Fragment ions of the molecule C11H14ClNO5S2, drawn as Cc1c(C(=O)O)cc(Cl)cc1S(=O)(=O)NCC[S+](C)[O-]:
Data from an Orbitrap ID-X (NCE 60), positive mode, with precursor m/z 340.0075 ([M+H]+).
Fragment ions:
Peak m/z;height
77.0382;0.07
95.0488;0.44
105.0332;0.05
113.0149;1.00
122.9993;0.20
124.0071;0.06
131.0726;0.09
141.0098;0.16
142.9713;0.06
146.0960;0.08
150.9941;0.08
152.0019;0.06
166.0416;0.06
169.0049;0.09
